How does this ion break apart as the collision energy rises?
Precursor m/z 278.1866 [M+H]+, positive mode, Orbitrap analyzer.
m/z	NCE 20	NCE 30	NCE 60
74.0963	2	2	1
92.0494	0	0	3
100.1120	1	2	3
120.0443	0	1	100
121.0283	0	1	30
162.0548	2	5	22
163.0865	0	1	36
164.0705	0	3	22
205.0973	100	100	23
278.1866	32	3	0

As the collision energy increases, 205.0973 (C11H13N2O2+) gives way to 120.0443 (C7H6NO+) as the dominant ion.
Q: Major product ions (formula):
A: 205.0973 C11H13N2O2+; 164.0705 C9H10NO2+; 163.0865 C9H11N2O+; 162.0548 C9H8NO2+; 120.0443 C7H6NO+
Q: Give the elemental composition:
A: C15H23N3O2
Q: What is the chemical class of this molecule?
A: Benzoic acids and derivatives
Q: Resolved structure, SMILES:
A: CCN(CC)CCNC(=O)c1ccc(NC(C)=O)cc1
Q: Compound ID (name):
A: N-Acetylprocainamide
